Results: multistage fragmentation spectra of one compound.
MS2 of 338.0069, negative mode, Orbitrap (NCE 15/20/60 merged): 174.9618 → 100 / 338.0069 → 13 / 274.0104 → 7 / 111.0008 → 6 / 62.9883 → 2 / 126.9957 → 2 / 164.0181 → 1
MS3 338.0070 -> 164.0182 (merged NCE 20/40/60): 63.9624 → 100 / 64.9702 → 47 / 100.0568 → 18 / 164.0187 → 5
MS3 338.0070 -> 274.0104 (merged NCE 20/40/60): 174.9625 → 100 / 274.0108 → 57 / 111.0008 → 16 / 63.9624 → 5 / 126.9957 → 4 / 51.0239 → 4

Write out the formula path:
C12H11ClF2NO4S- -(C7H4ClFO2)-> C5H7FNO2S-
C12H11ClF2NO4S- -(CHFO2)-> C11H10ClFNO2S-
1. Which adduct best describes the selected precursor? [M-H]-
2. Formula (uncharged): C12H12ClF2NO4S
3. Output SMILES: O=C(O)C1CCN(S(=O)(=O)c2cccc(Cl)c2)CC1(F)F
